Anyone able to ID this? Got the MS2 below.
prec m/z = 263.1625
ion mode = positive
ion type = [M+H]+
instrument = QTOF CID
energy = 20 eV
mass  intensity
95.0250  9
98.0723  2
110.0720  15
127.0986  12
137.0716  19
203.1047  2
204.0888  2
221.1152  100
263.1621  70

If [M+H]+ is correct, the neutral compound is 263.1625 - 1.0073 = 262.1552 Da.
Only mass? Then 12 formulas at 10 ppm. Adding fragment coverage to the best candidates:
C9H19FN6O2 -0.5 ppm, 100%
C10H23N4O2P -2.4 ppm, 88%
C12H18N6O +3.9 ppm, 100%
C11H22N2O5 +9.0 ppm, 82%
Rather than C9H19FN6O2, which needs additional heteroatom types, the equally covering C12H18N6O is selected (+3.9 ppm, RDBE 7).
Proposed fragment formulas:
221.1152 C9H13N6O+, loss of propene (C3H6)
137.0716 C7H9N2O+, loss of C5H10N4
127.0986 C5H11N4+, loss of C7H8N2O
110.0720 C5H8N3+, loss of C7H11N3O
95.0250 C4H3N2O+, loss of C8H16N4
Here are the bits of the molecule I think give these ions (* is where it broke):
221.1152 *n1nccc1C(=O)NCc1nnc(C)n1C
137.0716 *C(=O)c1ccnn1C(C)C
127.0986 *NCc1nnc(C)n1C
110.0720 *Cc1nnc(C)n1C
The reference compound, n1ccc(C(=O)NCc2nnc(C)n2C)n1C(C)C, has the formula C12H18N6O.
